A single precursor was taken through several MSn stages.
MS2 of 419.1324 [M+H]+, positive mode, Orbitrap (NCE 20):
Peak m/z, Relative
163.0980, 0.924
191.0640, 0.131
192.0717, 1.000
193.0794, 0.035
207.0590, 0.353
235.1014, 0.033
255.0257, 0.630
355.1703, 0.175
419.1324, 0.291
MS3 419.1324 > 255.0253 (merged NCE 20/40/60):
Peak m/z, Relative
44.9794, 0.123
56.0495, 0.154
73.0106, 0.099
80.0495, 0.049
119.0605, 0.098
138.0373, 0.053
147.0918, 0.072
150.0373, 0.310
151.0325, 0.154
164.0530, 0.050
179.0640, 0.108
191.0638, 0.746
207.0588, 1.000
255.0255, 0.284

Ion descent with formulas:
C18H23N6O2S2+ -(C8H12N4)-> C10H11N2O2S2+
Candidate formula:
C18H22N6O2S2
Q: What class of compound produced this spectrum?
Organoheterocyclic compounds > Diazinanes > Piperazines
Report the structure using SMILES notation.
Cc1csc(-c2cc(S(=O)(=O)N3CCN(c4ncccn4)CC3)c(C)n2C)n1
